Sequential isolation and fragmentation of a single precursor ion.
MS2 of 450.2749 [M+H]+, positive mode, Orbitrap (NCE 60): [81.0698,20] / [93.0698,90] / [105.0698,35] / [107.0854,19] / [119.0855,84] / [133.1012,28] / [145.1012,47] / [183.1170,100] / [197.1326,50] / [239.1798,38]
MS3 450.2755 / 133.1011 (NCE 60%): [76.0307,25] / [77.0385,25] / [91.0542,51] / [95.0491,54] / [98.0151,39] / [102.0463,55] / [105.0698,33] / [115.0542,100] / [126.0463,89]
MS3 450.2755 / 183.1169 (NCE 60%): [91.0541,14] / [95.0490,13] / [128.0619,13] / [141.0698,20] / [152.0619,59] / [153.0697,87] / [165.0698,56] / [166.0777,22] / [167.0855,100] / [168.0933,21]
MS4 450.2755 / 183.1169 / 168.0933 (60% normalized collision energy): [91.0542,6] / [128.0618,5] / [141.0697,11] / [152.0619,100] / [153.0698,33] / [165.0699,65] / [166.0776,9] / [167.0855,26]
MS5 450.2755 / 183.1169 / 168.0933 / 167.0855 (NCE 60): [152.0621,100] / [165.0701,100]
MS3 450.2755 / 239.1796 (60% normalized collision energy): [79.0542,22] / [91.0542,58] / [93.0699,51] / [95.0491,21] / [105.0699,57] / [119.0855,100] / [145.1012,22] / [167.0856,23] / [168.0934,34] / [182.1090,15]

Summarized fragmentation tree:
C27H36N3O3+, minus C17H23N3O3 gives C10H13+
C27H36N3O3+, minus C13H21N3O3 gives C14H15+, minus CH3 gives C13H12+, minus H gives C13H11+
C27H36N3O3+, minus C9H13N3O3 gives C18H23+
Neutral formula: C27H35N3O3. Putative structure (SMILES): Cc1ccc(C23CC4CC(CC(C(=O)N5CCC6(CC5)NC(=O)N(C)C6=O)(C4)C2)C3)cc1C.
